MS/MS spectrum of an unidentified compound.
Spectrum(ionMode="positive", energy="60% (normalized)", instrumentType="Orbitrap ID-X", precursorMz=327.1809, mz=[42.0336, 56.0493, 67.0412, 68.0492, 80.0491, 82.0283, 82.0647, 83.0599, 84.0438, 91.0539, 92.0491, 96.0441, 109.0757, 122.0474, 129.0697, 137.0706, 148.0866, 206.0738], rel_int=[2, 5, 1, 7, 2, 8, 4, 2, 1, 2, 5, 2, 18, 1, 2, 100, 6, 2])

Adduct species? [M+H]+
What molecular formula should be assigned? C18H22N4O2
Unsaturation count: 10
Q: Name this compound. rac-3-ethyl-1-methyl-N-[(2R,3S)-6-oxo-2-phenylpiperidin-3-yl]-1H-pyrazole-4-carboxamide
Proposed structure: CCc1nn(C)cc1C(=O)NC1CCC(=O)NC1c1ccccc1
